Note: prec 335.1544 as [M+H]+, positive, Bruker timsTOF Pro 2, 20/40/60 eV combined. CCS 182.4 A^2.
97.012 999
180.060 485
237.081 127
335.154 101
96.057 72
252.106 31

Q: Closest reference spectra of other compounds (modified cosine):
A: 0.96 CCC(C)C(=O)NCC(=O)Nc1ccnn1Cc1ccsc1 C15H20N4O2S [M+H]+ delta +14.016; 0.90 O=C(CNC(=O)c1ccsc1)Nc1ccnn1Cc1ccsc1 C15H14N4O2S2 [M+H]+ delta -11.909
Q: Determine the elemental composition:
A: C16H22N4O2S
Q: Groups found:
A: amide; thiophene; pyrazole
Q: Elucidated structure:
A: CC(C)(C)CC(=O)NCC(=O)Nc1ccnn1Cc1ccsc1
